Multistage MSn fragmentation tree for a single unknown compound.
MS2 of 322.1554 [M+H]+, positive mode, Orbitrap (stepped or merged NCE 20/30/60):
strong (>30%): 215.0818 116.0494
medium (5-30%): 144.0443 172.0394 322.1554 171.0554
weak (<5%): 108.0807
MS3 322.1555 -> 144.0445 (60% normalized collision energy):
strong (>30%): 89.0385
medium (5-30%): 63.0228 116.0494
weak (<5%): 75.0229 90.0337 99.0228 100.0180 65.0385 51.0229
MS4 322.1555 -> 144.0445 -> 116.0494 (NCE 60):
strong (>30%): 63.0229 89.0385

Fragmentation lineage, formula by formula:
C19H20N3O2+ -(C10H14N2O)-> C9H6NO+ -(CO)-> C8H6N+
Neutral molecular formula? C19H19N3O2. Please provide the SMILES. CN(CCNC(=O)c1cc(=O)[nH]c2ccccc12)c1ccccc1.
